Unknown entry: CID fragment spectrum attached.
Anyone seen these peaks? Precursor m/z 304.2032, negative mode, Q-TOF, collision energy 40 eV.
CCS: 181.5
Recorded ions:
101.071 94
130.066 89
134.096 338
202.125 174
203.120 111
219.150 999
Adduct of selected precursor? [M-H]-. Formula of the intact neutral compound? C17H27N3O2. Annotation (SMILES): CCCNC(=O)NC(C)(C)C(=O)NCCCc1ccccc1.
